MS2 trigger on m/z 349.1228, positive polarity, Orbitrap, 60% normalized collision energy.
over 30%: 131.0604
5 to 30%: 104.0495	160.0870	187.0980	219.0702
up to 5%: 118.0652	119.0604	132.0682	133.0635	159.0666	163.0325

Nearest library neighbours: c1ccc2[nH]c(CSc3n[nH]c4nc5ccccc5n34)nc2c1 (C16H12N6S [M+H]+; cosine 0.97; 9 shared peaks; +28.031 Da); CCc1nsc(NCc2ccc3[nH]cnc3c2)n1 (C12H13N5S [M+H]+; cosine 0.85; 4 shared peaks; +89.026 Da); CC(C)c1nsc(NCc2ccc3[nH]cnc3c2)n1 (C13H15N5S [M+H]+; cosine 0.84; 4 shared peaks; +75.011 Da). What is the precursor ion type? [M+H]+. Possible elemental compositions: C9H20Cl2F2N8 (-0.2 ppm), C18H16N6S (-0.6 ppm), C25H16O2 (+1.4 ppm), C9H22ClFN6O3S (+2.5 ppm); 44 CHNOPSFCl formulas within 5 ppm. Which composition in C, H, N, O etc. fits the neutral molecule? C18H16N6S. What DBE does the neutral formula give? 14. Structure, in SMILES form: CCn1c2ccccc2n2c(SCc3nc4ccccc4[nH]3)nnc12.
